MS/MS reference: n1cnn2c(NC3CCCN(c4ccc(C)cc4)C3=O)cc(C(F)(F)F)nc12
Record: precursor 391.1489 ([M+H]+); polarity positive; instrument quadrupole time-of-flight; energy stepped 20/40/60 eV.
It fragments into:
+++, 30-100%: 391.151 [C18H18F3N6O+]; 160.113 | ++, 5-30%: 256.082 [C10H9F3N5+] | +, 0-5%: 204.050 [C6H5F3N5+]; 188.108 [C12H14NO+]; 158.098; 118.066; 91.055
